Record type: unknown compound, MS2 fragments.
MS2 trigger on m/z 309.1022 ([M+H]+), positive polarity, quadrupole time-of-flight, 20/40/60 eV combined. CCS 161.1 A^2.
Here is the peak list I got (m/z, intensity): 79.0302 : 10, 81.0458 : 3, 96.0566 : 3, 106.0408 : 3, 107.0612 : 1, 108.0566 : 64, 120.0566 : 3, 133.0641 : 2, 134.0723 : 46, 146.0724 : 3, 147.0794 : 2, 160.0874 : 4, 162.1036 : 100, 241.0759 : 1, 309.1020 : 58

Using [M+H]+, the arithmetic 309.1022 - 1.0073 gives 308.0949 Da for M.
10 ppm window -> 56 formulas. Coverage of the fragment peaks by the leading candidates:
C13H13F5N2O +0.4 ppm, 100%
C13H16N4O3S +2.0 ppm, 100%
C19H17O2P -5.5 ppm, 100%
Same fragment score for C13H16N4O3S and C19H17O2P; reported formula C13H16N4O3S (error +2.0 ppm, RDBE 8).
Fragment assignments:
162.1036 C9H12N3+, loss of C4H5NO3S
160.0874 C9H10N3+, loss of C4H7NO3S
134.0723 C7H8N3+, loss of C6H9NO3S
108.0566 C5H6N3+, loss of C8H11NO3S
79.0302 C4H3N2+, loss of C9H14N2O3S
Verdict: c1(S(=O)(=O)NC2CCN(c3ncccn3)CC2)ccco1 (formula C13H16N4O3S).
